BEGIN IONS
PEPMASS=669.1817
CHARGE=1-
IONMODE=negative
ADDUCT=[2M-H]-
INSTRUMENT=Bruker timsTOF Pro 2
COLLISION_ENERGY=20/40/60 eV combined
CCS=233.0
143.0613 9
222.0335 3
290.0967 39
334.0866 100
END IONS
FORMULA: C15H17N3O4S
SMILES: CC1(C(=O)O)CCN(S(=O)(=O)c2cnn(-c3ccccc3)c2)C1
